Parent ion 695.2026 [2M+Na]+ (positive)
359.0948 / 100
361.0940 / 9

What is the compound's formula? C15H17FN4O2S
Instrument: Bruker timsTOF Pro 2
Collision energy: 20/40/60 eV combined
Collision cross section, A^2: 246.4
